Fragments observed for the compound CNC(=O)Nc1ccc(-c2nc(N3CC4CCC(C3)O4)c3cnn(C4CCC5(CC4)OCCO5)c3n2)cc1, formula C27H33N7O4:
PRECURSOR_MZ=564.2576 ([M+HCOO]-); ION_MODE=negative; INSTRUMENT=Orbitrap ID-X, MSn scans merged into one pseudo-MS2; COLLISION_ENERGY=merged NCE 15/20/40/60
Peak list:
Peak m/z	Int.	annotation
518.2505	100	C27H32N7O4-
461.2293	49	C25H29N6O3-
320.1379	21
321.1458	7
44.9978	6	CHO2-
564.2560	3
117.0456	3	C7H5N2-
84.0086	3
